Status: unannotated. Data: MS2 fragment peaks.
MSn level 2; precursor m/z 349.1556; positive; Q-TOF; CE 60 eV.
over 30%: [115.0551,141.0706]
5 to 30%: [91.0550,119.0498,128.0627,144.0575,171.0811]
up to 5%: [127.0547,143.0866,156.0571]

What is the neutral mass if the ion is [M+H]+? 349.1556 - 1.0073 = 348.1483 Da.
Candidates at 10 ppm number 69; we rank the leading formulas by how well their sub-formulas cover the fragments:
C18H21FN2O4 -0.6 ppm, 100%
C14H20N8OS +0.7 ppm, 100%
C19H25O4P -2.1 ppm, 100%
C20H25ClO3 -2.6 ppm, 100%
C21H20N2O3 +2.7 ppm, 100%
Both C21H20N2O3 and C19H25O4P account for the product ions equally. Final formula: C21H20N2O3 (+2.7 ppm, RDBE 13).
Reading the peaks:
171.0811 C12H11O+, loss of C9H10N2O2
141.0706 C11H9+, loss of C10H12N2O3
128.0627 C10H8+, loss of C11H13N2O3
115.0551 C9H7+, loss of C12H14N2O3
91.0550 C7H7+, loss of C14H14N2O3; benzyl/tropylium
Formula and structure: C21H20N2O3; COc1ccc2ccccc2c1CNC(=O)NC1COc2ccccc21
